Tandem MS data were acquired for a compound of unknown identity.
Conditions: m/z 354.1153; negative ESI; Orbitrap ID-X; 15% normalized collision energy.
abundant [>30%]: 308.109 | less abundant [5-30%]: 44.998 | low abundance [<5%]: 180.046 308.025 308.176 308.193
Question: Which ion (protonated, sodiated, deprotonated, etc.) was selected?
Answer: [M+HCOO]-
Question: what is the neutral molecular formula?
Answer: C19H16FNO2
Question: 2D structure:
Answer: O=C(NCC(O)c1cccc2ccccc12)c1cccc(F)c1
